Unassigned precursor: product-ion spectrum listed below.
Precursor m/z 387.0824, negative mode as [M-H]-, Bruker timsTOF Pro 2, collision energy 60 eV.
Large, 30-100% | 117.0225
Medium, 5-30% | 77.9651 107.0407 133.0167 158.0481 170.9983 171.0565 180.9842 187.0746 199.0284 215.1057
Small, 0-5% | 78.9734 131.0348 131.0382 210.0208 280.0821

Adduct [M-H]- -> M = 387.0824 + 1.0073 = 388.0897 Da
Accurate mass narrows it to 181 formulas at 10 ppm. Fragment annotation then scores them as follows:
C12H17FN8O2S2 -0.8 ppm, 100%
C19H17FN2O4S +1.0 ppm, 100%
C14H20N4O5S2 +5.6 ppm, 98%
Tie-break: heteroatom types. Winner C14H20N4O5S2 (+5.6 ppm, RDBE 7); runner-up C12H17FN8O2S2 needs more element kinds.
Product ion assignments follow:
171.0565 C10H7N2O-, loss of C4H12N2O4S2
78.9734 HNO2S-, loss of C14H18N3O3S
77.9651 NO2S-, loss of C14H19N3O3S
Substructure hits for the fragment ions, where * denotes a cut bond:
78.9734 *S(N)(=O)=O
77.9651 *S(N)(=O)=O
Final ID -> CCS(=O)(=O)c1ccc2oc(CN3CCN(S(N)(=O)=O)CC3)nc2c1 | C14H20N4O5S2
